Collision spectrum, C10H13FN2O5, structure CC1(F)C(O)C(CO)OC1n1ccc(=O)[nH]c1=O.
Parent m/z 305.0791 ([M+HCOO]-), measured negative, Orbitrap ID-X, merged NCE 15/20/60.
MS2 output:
239.0663 | 100
41.9980 | 26
44.9976 | 9
108.0449 | 5
196.0606 | 5
259.0724 | 3
111.0194 | 3
